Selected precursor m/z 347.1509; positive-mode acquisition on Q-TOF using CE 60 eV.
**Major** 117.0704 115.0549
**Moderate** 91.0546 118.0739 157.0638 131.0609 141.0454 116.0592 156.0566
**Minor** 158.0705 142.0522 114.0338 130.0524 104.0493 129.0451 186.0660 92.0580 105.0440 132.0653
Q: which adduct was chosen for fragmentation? [M+H]+. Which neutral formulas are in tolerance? C20H18N4O2 (+1.9 ppm), C12H19F5N4O2 (+2.3 ppm), C16H24ClFN2O3 (-6.7 ppm), C10H22N10S2 (-9.8 ppm); 72 CHNOPSFCl formulas within 10 ppm. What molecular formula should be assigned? C20H18N4O2. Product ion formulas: 156.0566 C9H6N3+, 141.0454 C9H5N2+, 117.0704 C9H9+, 115.0549 C9H7+, 91.0546 C7H7+. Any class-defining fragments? 91.0546 = benzyl/tropylium. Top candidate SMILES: NC(=O)c1ccn(-c2ccc(NC(=O)C3CCc4ccccc43)cc2)n1.
